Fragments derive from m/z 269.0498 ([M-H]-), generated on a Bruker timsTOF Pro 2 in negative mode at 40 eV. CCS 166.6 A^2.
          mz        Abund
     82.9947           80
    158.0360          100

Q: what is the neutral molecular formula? C13H10N4OS. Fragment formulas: 82.9947 C4H3S-. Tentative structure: c1(NC(=O)c2cccs2)ccccc1-n1cncn1.
